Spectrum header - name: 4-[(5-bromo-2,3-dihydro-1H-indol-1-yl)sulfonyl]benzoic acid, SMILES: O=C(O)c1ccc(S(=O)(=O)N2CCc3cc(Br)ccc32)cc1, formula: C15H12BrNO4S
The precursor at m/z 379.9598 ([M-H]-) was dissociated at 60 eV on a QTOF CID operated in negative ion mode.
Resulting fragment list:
76.0327 100
78.9191 18
139.9937 48
195.9747 5
Ion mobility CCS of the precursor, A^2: 181.5
